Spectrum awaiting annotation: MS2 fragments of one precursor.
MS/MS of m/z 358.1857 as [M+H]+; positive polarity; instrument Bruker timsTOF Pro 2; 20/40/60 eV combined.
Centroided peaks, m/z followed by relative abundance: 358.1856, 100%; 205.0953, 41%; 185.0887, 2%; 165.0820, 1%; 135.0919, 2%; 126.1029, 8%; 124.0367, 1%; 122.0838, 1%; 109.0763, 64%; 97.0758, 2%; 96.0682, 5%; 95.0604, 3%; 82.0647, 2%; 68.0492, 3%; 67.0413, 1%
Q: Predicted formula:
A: C16H22F3N5O
Q: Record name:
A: 2-[3,5-dimethyl-1-(2,2,2-trifluoroethyl)-1H-pyrazol-4-yl]-N-[2-(1-methyl-1H-imidazol-5-yl)ethyl]propanamide
Q: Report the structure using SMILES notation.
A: Cc1nn(CC(F)(F)F)c(C)c1C(C)C(=O)NCCc1cncn1C
